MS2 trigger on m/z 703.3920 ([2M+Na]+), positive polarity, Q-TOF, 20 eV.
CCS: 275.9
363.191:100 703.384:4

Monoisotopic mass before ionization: 340.2012. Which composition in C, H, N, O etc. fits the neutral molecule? C18H24N6O.
